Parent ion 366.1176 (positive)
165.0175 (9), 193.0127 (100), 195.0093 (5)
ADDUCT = [M+H]+
NEUTRAL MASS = 365.1097
FORMULA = C18H20FNO4S
FRAGMENTS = 193.0127 C10H6FOS+, 165.0175 C9H6FS+
SMILES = COCC1(C(=O)O)CCN(C(=O)c2sc3cc(F)ccc3c2C)CC1
INSTRUMENT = Bruker timsTOF Pro 2
COLLISION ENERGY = 40 eV
CCS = 184.5
